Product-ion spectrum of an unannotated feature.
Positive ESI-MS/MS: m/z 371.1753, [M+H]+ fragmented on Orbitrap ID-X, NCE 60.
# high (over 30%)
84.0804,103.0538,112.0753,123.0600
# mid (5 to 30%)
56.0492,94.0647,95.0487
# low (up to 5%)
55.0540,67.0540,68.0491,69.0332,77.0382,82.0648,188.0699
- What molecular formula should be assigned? C21H23FN2O3
- SMILES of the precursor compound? c12ccc(NC(=O)C3CCN(C(C)c4ccccc4F)CC3)cc1OCO2
